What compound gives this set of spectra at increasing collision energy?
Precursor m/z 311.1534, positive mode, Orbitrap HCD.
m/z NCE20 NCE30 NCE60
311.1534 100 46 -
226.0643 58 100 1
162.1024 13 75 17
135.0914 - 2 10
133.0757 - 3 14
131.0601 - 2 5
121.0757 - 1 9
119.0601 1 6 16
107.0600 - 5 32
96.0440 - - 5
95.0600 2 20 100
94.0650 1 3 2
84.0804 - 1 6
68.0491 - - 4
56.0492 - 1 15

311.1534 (C14H23N4O2S+) is most intense at low collision energy but is overtaken by 95.0600 (C5H7N2+) at high collision energy.
{"adduct": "[M+H]+", "fragments": "226.0643 C9H12N3O2S+; 162.1024 C9H12N3+; 135.0914 C8H11N2+; 133.0757 C8H9N2+; 119.0601 C7H7N2+; 107.0600 C6H7N2+; 95.0600 C5H7N2+; 56.0492 C3H6N+", "formula": "C14H22N4O2S", "smiles": "O=S(=O)(N1CCCCC1)N1CCN(c2ccccn2)CC1"}
